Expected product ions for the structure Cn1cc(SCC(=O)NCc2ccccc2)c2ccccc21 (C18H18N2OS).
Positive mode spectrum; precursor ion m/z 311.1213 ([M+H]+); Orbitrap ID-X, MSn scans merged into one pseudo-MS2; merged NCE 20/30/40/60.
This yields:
m/z (Th), Intensity, annotation
65.038, 32, 
77.038, 22, C6H5+
91.054, 73, C7H7+
108.081, 27, C7H10N+
121.010, 21, 
162.037, 100, C9H8NS+
252.084, 29, 
311.121, 22, C18H19N2OS+
